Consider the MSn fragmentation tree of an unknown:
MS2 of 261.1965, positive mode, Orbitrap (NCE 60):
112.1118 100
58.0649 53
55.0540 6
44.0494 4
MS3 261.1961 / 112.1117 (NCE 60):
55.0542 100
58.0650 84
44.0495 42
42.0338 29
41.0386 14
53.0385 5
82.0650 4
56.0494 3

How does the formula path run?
C16H25N2O+, minus C9H11NO gives C7H14N+
Give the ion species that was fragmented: [M+H]+
What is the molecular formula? C16H24N2O
Top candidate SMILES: Cc1cccc(C)c1NC(=O)CN1CCCCCC1
Give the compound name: Pincainide
